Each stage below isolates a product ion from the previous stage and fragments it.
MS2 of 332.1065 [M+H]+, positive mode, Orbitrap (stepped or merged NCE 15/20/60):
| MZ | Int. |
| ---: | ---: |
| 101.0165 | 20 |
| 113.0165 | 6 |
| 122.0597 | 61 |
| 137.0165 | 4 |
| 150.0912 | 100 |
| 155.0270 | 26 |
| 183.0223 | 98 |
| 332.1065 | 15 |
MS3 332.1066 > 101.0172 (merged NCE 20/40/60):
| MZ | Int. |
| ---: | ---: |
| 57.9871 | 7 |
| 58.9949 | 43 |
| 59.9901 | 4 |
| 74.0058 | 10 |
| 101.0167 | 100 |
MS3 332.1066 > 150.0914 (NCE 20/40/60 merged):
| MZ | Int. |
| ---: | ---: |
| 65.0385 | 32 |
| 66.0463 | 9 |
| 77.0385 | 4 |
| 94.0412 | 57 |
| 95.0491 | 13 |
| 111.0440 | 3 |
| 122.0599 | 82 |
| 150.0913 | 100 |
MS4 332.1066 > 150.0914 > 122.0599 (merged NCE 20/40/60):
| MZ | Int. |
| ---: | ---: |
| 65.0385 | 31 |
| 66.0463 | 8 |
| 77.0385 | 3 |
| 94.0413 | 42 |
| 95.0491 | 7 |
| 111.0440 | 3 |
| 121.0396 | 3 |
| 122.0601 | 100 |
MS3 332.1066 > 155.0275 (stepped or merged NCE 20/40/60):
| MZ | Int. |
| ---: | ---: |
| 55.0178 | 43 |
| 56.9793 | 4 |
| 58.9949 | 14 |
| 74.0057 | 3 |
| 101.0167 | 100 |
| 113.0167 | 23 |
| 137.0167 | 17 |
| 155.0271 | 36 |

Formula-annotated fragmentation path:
C16H18N3O3S+ -(C13H13NO3)-> C3H5N2S+
C16H18N3O3S+ -(C7H6N2O2S)-> C9H12NO+ -(C2H4)-> C7H8NO+
C16H18N3O3S+ -(C10H11NO2)-> C6H7N2OS+
1. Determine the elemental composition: C16H17N3O3S
2. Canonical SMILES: CCOc1ccc(N2CC(C(=O)Nc3nccs3)CC2=O)cc1
3. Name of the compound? 1-(4-ethoxyphenyl)-5-oxo-N-(1,3-thiazol-2-yl)pyrrolidine-3-carboxamide
